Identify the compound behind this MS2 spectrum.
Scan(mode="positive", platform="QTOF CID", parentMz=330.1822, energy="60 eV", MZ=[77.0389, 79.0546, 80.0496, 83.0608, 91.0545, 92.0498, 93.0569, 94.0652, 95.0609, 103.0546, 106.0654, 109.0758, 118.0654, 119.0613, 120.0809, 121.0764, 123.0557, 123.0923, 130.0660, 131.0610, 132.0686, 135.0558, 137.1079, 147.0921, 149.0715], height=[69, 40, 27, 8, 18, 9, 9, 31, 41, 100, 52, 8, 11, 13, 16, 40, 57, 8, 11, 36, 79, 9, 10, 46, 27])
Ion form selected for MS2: [M+H]+. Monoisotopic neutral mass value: 329.1739. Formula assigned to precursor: C18H24N3O3+. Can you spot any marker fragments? 91.0545 = benzyl/tropylium; 77.0389 = phenyl. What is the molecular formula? C18H23N3O3. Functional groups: amide; alcohol; benzene ring; pyrazole. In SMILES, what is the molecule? Cn1cc(C(=O)NC(CO)c2ccccc2)c(C2CCOCC2)n1. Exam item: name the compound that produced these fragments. N-[(1S)-2-hydroxy-1-phenylethyl]-1-methyl-3-(oxan-4-yl)-1H-pyrazole-4-carboxamide.
